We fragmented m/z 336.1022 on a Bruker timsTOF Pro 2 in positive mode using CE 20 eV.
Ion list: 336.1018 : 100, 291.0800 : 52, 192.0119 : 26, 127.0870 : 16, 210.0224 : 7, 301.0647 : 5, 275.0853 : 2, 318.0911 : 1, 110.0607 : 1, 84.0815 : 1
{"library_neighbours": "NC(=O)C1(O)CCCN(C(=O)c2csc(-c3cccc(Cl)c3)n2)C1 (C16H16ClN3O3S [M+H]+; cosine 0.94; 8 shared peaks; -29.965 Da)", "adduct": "[M+H]+", "formula": "C15H17N3O4S", "fragments": "291.0800 C14H15N2O3S+; 192.0119 C9H6NO2S+; 127.0870 C6H11N2O+", "rdbe": "9", "smiles": "Cc1ccc(-c2nc(C(=O)N3CCCC(O)(C(N)=O)C3)cs2)o1"}
